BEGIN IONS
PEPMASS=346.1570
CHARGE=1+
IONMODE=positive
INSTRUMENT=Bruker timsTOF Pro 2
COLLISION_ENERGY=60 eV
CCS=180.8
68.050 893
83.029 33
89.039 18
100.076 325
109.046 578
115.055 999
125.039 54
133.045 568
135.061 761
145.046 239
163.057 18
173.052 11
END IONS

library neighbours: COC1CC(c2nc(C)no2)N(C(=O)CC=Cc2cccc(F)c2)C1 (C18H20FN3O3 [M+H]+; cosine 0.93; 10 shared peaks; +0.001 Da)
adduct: [M+H]+
candidate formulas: C18H20FN3O3 (+2.5 ppm), C11H28N3O5PS (+2.9 ppm), C13H26F2NO5P (-5.6 ppm), C14H26ClF2NO4 (-6.1 ppm); 58 CHNOPSFCl formulas within 10 ppm
formula: C18H20FN3O3
precursor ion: C18H21FN3O3+
fragments: 135.061 C9H8F+, 133.045 C9H6F+, 109.046 C7H6F+, 100.076 C5H10NO+, 68.050 C4H6N+
diagnostic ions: 109.046 = fluorobenzyl
smiles: COC1CC(c2nc(C)no2)N(C(=O)CC=Cc2ccccc2F)C1
